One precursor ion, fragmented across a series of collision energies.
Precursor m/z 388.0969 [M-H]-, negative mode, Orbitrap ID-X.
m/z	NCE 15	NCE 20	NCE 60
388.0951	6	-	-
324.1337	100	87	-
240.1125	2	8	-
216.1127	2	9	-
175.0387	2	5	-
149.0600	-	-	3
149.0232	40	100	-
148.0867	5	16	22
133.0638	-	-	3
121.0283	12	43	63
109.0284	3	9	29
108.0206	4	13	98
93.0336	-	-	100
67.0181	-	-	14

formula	C18H19N3O5S
smiles	c1(NC(=O)C2Oc3ccccc3OC2C)ccc2c(c1)N(C)S(=O)(=O)N2C
